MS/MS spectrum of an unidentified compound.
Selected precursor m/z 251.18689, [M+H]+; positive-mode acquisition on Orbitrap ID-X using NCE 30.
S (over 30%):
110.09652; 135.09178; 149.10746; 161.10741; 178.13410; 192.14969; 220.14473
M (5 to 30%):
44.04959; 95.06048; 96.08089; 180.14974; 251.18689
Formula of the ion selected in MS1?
C13H23N4O+
m/z 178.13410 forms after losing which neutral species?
C3H7NO
Predicted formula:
C13H22N4O
Give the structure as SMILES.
CC(=O)NCC1CCCN(C)C1c1cnn(C)c1
